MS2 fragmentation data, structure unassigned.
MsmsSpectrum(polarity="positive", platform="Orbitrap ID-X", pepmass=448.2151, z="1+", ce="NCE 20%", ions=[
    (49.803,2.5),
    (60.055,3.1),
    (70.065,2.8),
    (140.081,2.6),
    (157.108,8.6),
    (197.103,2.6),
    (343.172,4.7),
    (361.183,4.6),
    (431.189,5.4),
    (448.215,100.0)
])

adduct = [M+H]+
formula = C16H29N7O8
smiles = NC(N)=NCCCC(N)C(=O)NCC(=O)NC(CCC(=O)O)C(=O)NC(CO)C(=O)O
name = Arg-gly-glu-ser
